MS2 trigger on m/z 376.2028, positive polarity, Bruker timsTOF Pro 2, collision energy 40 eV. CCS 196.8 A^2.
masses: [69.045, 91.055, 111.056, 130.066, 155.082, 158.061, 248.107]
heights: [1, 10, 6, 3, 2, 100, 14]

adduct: [M+H]+
neutral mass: 375.1947
precursor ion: C23H26N3O2+
fragments: 158.061 C10H8NO+; 130.066 C9H8N+; 91.055 C7H7+
diagnostic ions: 130.066 = indolylmethyl (quinolinium); 91.055 = benzyl/tropylium
formula: C23H25N3O2
rdbe: 13
groups: amide; tertiary amine; benzene ring; indole; morpholine; pyrrolidine
smiles: Cn1cc(C(=O)N2CC3OCCN(Cc4ccccc4)C3C2)c2ccccc21
